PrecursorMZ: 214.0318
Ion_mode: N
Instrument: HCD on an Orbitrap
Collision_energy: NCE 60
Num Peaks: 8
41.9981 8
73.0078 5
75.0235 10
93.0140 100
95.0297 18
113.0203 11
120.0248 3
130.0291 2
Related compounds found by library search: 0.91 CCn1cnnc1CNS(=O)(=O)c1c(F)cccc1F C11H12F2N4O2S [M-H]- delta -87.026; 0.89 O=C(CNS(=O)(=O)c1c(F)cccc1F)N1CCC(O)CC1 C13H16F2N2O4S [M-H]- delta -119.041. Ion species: [M-H]-. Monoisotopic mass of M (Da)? 215.0394. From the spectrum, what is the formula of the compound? C9H7F2NO3. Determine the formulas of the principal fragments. 113.0203 C6H3F2-; 95.0297 C6H4F-; 93.0140 C6H2F-. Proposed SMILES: O=C(O)CNC(=O)c1ccc(F)cc1F.
